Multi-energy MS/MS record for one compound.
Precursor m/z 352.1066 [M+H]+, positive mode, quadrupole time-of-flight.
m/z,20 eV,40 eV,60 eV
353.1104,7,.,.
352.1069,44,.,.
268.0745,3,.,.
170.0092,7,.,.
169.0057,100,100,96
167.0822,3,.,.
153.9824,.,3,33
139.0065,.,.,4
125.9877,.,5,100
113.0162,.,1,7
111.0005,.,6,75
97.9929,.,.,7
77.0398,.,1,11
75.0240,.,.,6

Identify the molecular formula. C16H18ClN3O4
Best-matching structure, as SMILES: COc1ccc(Cl)cc1C(=O)NCC1CCOC1c1nc(C)no1
